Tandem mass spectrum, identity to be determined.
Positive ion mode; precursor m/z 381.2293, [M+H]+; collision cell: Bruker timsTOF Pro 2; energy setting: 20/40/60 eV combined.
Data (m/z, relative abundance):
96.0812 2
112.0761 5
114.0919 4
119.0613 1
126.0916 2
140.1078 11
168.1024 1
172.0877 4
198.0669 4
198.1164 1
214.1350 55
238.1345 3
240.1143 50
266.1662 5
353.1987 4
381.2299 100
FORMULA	C22H28N4O2
NAME	N-(4-{5H,6H,7H,8H-imidazo[1,5-a]pyridin-3-yl}phenyl)-1-(morpholin-4-yl)cyclobutane-1-carboxamide
SMILES	O=C(Nc1ccc(-c2ncc3n2CCCC3)cc1)C1(N2CCOCC2)CCC1
